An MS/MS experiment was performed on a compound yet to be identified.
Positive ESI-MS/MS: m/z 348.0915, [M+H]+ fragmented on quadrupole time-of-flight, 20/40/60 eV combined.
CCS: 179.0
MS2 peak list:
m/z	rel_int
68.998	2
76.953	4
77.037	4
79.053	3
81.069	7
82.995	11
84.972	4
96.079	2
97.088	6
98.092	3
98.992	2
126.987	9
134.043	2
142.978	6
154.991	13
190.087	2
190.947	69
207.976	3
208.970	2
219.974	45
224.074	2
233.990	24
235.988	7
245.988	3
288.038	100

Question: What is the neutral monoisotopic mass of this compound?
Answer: 347.0861
Question: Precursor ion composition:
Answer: C14H22NO5S2+
Question: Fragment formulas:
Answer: 97.088 C6H11N+, 82.995 C4H3S+, 81.069 C6H9+
Question: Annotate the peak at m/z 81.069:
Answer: C6H9+
Question: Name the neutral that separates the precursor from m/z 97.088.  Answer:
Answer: C8H11O5S2
Question: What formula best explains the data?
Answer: C14H21NO5S2
Question: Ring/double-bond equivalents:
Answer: 5
Question: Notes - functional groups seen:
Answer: carboxylic acid, sulfonamide, piperidine, thiophene
Question: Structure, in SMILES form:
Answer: CC(C)OC1CCN(S(=O)(=O)c2csc(C(=O)O)c2)C(C)C1
